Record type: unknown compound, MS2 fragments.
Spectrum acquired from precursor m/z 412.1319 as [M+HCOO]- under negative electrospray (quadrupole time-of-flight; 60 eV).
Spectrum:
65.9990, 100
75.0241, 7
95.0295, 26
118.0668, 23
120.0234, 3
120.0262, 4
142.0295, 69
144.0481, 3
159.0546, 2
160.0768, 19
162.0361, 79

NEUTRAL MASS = 367.1332
PRECURSOR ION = C21H19FN3O5-
FRAGMENTS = 162.0361 C9H5FNO-, 160.0768 C10H10NO-, 142.0295 C9H4NO-, 95.0295 C6H4F-, 65.9990 C3NO-
FORMULA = C20H18FN3O3
RDBE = 13
GROUPS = amide; benzene ring; aryl fluoride
SMILES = CC(=O)Nc1cccc(C(C)NC(=O)c2cc(-c3ccccc3F)on2)c1
NAME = N-[1-(3-acetamidophenyl)ethyl]-5-(2-fluorophenyl)-1,2-oxazole-3-carboxamide
